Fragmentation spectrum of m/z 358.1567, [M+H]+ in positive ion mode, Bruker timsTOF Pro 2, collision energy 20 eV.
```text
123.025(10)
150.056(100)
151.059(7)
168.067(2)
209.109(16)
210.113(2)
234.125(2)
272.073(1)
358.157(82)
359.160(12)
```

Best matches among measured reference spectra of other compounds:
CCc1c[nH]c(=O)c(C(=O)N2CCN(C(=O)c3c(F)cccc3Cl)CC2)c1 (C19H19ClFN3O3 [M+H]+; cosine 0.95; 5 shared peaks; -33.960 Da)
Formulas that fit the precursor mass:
C19H20FN3O3 (+1.6 ppm), C16H24ClF4NO (+3.3 ppm), C17H17F2N7 (-5.4 ppm); 69 CHNOPSFCl formulas within 10 ppm
Suggest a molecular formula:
C19H20FN3O3
Assign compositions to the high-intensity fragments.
209.109 C11H14FN2O+; 123.025 C7H4FO+
What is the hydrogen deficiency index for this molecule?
11
Top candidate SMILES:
CCc1c[nH]c(=O)c(C(=O)N2CCN(C(=O)c3ccc(F)cc3)CC2)c1
